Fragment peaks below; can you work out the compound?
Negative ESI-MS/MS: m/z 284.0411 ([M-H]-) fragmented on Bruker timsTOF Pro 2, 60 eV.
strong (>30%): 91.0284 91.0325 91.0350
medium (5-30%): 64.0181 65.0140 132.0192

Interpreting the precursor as [M-H]- gives M = 284.0411 + 1.0073, i.e. 285.0484 Da.
Taking C12H10ClF2N3O from the 36 candidates at 10 ppm (+1.2 ppm error, RDBE 8).
Can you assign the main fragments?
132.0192 C6H2N3O-, loss of C6H7ClF2
91.0350 C4H5F2-, loss of C8H4ClN3O
64.0181 C4H2N-, loss of C8H7ClF2N2O
Substructures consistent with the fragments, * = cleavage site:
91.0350 *C1CC(F)(F)C1
The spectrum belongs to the C12H10ClF2N3O compound FC1(F)CC(Nc2nnc(-c3cccc(Cl)c3)o2)C1.
